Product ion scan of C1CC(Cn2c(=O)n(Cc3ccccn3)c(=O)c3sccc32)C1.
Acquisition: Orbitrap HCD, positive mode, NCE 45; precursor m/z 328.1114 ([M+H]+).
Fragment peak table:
69.0698 | 8 [C5H9+]; 92.0494 | 8 [C6H6N+]; 110.0600 | 91; 126.0008 | 11; 135.0552 | 14; 151.9800 | 80 [C6H2NO2S+]; 176.0530 | 4; 216.0592 | 5 [C11H10N3S+]; 242.0384 | 28 [C12H8N3OS+]; 260.0489 | 100 [C12H10N3O2S+]; 300.0804 | 27 [C15H14N3O2S+]; 328.1114 | 67 [C17H18N3O2S+]
